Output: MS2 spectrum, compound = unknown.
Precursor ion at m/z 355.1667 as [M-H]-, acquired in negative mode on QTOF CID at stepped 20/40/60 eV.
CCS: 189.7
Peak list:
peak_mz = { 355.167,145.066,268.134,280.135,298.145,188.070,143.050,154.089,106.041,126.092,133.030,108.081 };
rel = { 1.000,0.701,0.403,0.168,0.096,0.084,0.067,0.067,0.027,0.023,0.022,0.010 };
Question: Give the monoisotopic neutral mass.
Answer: 356.1736
Question: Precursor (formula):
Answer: C20H23N2O4-
Question: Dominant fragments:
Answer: 280.135 C18H18NO2-, 268.134 C17H18NO2-, 145.066 C10H9O-
Question: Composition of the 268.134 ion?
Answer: C17H18NO2-
Question: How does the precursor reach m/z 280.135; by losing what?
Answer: C2H5NO2
Question: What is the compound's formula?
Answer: C20H24N2O4
Question: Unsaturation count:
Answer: 10
Question: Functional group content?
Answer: amide; benzene ring; pyrrolidine; furan
Question: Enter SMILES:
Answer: CCc1oc2ccccc2c1C(=O)N1CC2COCCC2(C(=O)NC)C1
